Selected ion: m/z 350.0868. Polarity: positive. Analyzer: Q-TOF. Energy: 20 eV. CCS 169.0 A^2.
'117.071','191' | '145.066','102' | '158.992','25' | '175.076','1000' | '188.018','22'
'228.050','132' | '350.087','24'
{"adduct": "[M+H]+", "neutral_mass": "349.0784", "candidate_formulas": "C16H14F2N3O2P (+1.0 ppm), C17H16FNO4S (+3.2 ppm), C8H21FN5O3PS2 (-3.5 ppm), C11H16ClF4N3O3 (-6.0 ppm); 99 CHNOPSFCl formulas within 10 ppm", "formula": "C17H16FNO4S", "fragments": "228.050 C10H11FNO2S+", "groups": "sulfonamide; benzene ring; pyrrolidine; aryl fluoride", "name": "2-(1,3-dioxaindan-5-yl)-1-(4-fluorobenzenesulfonyl)pyrrolidine", "smiles": "O=S(=O)(c1ccc(F)cc1)N1CCCC1c1ccc2c(c1)OCO2"}
